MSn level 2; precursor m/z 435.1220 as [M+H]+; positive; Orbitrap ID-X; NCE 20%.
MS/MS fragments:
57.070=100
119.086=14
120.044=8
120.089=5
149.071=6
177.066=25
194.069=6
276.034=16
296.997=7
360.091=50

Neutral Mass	434.1148
Precursor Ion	C20H23N2O7S+
Fragments	360.091 C18H18NO5S+; 276.034 C13H10NO4S+; 177.066 C9H9N2O2+; 119.086 C9H11+; 57.070 C4H9+
Neutral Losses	C2H5NO2 (glycine) to 360.091
Diagnostic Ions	57.070 = butyl cation
Formula	C20H22N2O7S
Rdbe	11
Class	Benzenoids > Benzene and substituted derivatives > Benzoic acids and derivatives
Groups	carboxylic acid; ester; amide; aniline nitrogen; sulfonamide; benzene ring
Smiles	CC(C)(C)C(=O)Oc1ccc(S(=O)(=O)Nc2ccccc2C(=O)NCC(=O)O)cc1
Name	Sivelestat
